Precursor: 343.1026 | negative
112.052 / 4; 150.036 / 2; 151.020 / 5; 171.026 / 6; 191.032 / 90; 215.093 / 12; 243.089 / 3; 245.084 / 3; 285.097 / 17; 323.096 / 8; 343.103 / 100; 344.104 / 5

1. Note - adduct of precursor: [M-H]-
2. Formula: C14H15F3N4O3
3. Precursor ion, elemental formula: C14H14F3N4O3-
4. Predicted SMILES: c1cccc(OCC(F)(F)F)c1OCC(=O)Nc1nc(C)nn1C
5. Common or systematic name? N-(1,3-dimethyl-1H-1,2,4-triazol-5-yl)-2-[2-(2,2,2-trifluoroethoxy)phenoxy]acetamide
6. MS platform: Bruker timsTOF Pro 2
7. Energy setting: 20 eV
8. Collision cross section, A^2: 174.2
